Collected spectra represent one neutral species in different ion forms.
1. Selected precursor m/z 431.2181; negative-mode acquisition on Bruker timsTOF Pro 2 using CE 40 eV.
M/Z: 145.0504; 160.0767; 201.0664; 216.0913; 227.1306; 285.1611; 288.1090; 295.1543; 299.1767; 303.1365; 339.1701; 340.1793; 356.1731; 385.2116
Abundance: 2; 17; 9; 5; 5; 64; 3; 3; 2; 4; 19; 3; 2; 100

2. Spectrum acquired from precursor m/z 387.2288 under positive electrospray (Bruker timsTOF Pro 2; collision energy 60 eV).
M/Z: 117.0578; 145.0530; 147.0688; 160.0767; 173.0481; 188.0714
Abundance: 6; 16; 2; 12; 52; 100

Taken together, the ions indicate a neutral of 386.2199 from 431.2181 as [M+HCOO]-, 386.2215 from 387.2288 as [M+H]+.
FORMULA	C22H30N2O4
FRAGMENTS	from the [M+HCOO]- precursor, 385.2116 C22H29N2O4-; 339.1701 C20H23N2O3-; 285.1611 C17H21N2O2-; 201.0664 C11H9N2O2-; 160.0767 C10H10NO-
SMILES	COc1ccc2c(c1)c(C(=O)NCC1(O)CCOC1)c(C)n2C1CCCCC1
NAME	1-cyclohexyl-N-[(3-hydroxyoxolan-3-yl)methyl]-5-methoxy-2-methyl-1H-indole-3-carboxamide
